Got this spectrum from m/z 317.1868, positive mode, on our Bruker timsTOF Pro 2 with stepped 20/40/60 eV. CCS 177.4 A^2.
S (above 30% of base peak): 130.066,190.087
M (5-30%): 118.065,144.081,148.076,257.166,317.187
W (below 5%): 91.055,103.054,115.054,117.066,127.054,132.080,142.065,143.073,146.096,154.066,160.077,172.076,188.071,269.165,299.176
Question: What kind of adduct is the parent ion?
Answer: [M+H]+
Question: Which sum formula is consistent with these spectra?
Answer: C18H24N2O3
Question: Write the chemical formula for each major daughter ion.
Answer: 257.166 C16H21N2O+, 190.087 C11H12NO2+, 144.081 C10H10N+, 130.066 C9H8N+, 118.065 C8H8N+
Question: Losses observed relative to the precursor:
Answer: C2H4O2 (acetic acid) to 257.166
Question: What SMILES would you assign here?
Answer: C(C(=O)O)C1CN(CC(=O)N2CCC(C)CC2)c2ccccc21
